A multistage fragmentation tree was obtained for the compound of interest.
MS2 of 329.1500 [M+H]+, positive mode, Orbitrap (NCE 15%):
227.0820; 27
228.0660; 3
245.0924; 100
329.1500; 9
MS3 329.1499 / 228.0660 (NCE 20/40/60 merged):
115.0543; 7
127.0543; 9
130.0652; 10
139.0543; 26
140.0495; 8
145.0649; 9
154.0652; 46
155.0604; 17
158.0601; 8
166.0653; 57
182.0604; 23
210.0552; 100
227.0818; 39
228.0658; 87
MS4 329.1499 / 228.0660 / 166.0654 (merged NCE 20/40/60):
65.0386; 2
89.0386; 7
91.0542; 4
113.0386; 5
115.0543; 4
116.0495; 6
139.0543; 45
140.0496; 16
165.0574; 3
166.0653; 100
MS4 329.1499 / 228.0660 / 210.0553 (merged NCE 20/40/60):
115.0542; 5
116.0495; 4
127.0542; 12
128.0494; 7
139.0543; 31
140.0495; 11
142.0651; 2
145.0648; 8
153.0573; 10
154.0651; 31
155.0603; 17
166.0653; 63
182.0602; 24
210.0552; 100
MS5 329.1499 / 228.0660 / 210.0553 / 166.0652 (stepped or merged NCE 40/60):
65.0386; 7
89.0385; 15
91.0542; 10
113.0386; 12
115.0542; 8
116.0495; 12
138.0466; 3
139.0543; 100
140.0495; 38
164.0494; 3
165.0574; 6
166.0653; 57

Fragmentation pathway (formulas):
C18H21N2O4+, minus C5H11NO gives C13H10NO3+, minus CH2O3 gives C12H8N+
C18H21N2O4+, minus C5H11NO gives C13H10NO3+, minus H2O gives C13H8NO2+, minus CO2 gives C12H8N+
What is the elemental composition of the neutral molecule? C18H20N2O4. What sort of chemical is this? Pyridinecarboxylic acids and derivatives. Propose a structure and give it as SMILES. CC(C)CC(=O)n1cc(C(N)=O)c(=O)cc1C(O)c1ccccc1.
